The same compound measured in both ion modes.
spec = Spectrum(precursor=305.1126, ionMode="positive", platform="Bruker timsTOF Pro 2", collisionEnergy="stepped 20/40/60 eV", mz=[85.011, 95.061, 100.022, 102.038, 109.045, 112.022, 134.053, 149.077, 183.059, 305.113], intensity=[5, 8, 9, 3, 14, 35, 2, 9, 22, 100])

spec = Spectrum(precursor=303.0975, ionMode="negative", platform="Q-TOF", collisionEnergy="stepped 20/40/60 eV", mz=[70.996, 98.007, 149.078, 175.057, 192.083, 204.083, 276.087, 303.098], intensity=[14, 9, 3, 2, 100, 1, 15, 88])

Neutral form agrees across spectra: 304.1053 from 305.1126 as [M+H]+, 304.1048 from 303.0975 as [M-H]-.
1. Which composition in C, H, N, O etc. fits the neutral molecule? C16H17FN2OS
2. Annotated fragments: from the [M+H]+ precursor, 183.059 C8H11N2OS+, 149.077 C10H10F+, 112.022 C5H6NS+, 109.045 C7H6F+, 100.022 C4H6NS+
3. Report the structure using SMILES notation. N(Cc1scnc1C)C(=O)C1CC(c2ccc(F)cc2)C1
